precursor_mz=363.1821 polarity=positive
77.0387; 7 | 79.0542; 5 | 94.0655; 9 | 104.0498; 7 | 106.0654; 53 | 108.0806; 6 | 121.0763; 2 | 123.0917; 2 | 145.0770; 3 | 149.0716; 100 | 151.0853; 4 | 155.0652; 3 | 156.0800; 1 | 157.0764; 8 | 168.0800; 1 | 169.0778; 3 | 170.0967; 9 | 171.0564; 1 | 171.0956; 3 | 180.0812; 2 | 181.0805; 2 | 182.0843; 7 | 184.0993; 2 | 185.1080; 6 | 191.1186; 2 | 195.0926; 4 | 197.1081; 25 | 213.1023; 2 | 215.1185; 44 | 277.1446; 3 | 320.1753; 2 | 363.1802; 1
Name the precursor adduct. [M+H]+. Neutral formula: C21H22N4O2. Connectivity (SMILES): Cc1cncc(CNC(=O)C2CCOC2c2cnn(-c3ccccc3)c2)c1. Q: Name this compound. (2S,3S)-N-[(5-methylpyridin-3-yl)methyl]-2-(1-phenyl-1H-pyrazol-4-yl)oxolane-3-carboxamide. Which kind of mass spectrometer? Bruker timsTOF Pro 2. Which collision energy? 40 eV. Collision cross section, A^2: 185.6.
